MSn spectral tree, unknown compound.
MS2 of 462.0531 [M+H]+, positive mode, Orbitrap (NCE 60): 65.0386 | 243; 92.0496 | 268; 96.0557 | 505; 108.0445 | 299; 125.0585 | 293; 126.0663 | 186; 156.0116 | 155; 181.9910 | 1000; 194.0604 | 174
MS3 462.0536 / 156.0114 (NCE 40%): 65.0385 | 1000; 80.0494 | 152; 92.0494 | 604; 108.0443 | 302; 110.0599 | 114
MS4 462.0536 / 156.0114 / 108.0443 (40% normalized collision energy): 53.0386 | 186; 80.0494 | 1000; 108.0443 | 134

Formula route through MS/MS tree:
C18H16N5O6S2+, minus C12H10N4O4S gives C6H6NO2S+, minus OS gives C6H6NO+
FORMULA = C18H15N5O6S2
CLASS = Benzene and substituted derivatives / Benzenesulfonamides
NAME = Necrosulfonamide
SMILES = COc1nccnc1NS(=O)(=O)c1ccc(NC(=O)C=Cc2ccc([N+](=O)[O-])s2)cc1
